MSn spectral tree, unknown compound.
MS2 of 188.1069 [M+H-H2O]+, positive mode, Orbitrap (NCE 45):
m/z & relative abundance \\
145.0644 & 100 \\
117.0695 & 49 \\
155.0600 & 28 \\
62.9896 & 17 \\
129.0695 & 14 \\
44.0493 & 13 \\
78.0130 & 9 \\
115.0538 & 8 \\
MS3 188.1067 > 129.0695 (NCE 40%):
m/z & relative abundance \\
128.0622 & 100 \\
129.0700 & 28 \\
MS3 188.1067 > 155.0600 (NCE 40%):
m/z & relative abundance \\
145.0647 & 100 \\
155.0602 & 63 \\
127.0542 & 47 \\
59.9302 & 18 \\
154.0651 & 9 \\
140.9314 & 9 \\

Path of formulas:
C12H14NO+ -(C2H5NO)-> C10H9+
{"formula": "C12H15NO2", "smiles": "CN1CC(C(=O)O)C(c2ccccc2)C1", "name": "1-methyl-4-phenylpyrrolidine-3-carboxylic acid"}
